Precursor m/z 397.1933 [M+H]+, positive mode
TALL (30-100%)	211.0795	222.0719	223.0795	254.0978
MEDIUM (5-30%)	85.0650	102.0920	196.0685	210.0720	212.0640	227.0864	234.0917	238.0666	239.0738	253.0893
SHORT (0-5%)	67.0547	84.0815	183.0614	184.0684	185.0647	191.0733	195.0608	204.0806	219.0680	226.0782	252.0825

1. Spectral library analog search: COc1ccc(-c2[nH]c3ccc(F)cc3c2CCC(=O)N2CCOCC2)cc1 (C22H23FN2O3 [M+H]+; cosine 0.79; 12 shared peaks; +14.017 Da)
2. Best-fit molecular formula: C23H25FN2O3
3. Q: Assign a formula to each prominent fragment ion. 254.0978 C16H13FNO+, 239.0738 C15H10FNO+, 238.0666 C15H9FNO+, 223.0795 C15H10FN+, 222.0719 C15H9FN+, 211.0795 C14H10FN+, 210.0720 C14H9FN+, 85.0650 C5H9O+
4. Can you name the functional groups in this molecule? amide, methoxy, benzene ring, indole, aryl fluoride
5. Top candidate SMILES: COc1ccc(-c2[nH]c3ccc(F)cc3c2CCC(=O)NCC2CCCO2)cc1
6. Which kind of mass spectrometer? Bruker timsTOF Pro 2
7. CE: 60 eV
8. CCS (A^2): 191.4
